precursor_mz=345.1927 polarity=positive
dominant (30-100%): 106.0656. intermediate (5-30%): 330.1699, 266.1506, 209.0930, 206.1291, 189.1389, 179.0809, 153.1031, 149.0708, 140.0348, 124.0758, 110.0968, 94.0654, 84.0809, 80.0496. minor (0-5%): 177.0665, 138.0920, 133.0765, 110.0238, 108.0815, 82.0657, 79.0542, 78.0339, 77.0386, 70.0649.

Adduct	[M+H]+
Candidate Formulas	C12H30Cl2N6O (-1.1 ppm), C18H24N4O3 (+1.7 ppm), C13H25ClN8O (+4.2 ppm), C13H22F2N8O (-8.8 ppm); 43 CHNOPSFCl formulas within 10 ppm
Formula	C18H24N4O3
Diagnostic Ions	84.0809 = tetrahydropyridinium (piperidine type)
Smiles	COCc1nocc1C(=O)NC1CCN(C(C)c2ccncc2)CC1
Instrument	Bruker timsTOF Pro 2
Collision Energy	40 eV
Ccs	183.1
